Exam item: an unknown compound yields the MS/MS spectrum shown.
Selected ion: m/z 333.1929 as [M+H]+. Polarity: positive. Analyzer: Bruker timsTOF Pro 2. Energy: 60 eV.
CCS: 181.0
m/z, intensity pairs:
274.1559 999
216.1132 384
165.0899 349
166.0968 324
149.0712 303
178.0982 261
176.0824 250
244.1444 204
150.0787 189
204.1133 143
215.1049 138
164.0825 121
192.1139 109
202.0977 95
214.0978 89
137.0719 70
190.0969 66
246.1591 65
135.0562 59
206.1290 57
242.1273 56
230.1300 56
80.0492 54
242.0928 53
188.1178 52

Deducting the [M+H]+ adduct from the precursor gives 333.1929 - 1.0073 = 332.1856 Da.
Formula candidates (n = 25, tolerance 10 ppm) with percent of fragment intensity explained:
C17H24N4O3 +2.4 ppm, 98%
C15H29N2O4P -2.6 ppm, 87%
C13H28F3N2O2P +4.7 ppm, 81%
C11H25N8O2P +5.5 ppm, 96%
C10H21FN10O2 +7.0 ppm, 90%
Tied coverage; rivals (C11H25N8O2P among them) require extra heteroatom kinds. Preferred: C17H24N4O3, +2.4 ppm, RDBE 8.
Diagnostic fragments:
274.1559 C15H20N3O2+, loss of C2H5NO
244.1444 C14H18N3O+, loss of C3H7NO2
216.1132 C12H14N3O+, loss of C5H11NO2
204.1133 C11H14N3O+, loss of C6H11NO2
178.0982 C9H12N3O+, loss of C8H13NO2
176.0824 C9H10N3O+, loss of C8H15NO2
166.0968 C8H12N3O+, loss of C9H13NO2
150.0787 C8H10N2O+, loss of C9H15N2O2
149.0712 C8H9N2O+, loss of C9H16N2O2
Interpreted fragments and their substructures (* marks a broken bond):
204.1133 *CN(C*)c1nc(C2CC2)nc(C)c1OC
178.0982 *N(*)c1nc(C2CC2)nc(C)c1OC
176.0824 *N(*)c1nc(C2CC2)nc(C)c1OC
Candidate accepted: COc1c(C)nc(C2CC2)nc1N1CC2COCCC2(C(N)=O)C1, C17H24N4O3.
